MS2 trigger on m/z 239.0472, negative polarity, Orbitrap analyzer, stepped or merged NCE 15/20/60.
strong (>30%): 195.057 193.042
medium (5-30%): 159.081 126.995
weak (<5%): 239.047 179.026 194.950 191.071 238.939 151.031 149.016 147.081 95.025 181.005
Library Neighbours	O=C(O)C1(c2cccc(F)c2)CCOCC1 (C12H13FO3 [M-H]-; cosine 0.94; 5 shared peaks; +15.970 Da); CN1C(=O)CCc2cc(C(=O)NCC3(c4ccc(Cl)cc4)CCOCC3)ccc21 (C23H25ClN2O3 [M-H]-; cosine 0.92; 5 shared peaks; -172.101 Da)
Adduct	[M-H]-
Neutral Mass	240.0553
Candidate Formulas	C7H14Cl2N4O (0.0 ppm), C8H11F3N2OS (+0.2 ppm), C6H14ClN4O2P (+0.8 ppm), C12H13ClO3 (-3.5 ppm), C13H8N2O3 (+4.1 ppm); 9 CHNOPSFCl formulas within 5 ppm
Formula	C12H13ClO3
Fragments	195.057 C11H12ClO-; 193.042 C11H10ClO-; 191.071 C11H11O3-; 179.026 C10H8ClO-; 159.081 C11H11O-
Smiles	C(=O)(O)C1(c2ccc(Cl)cc2)CCOCC1
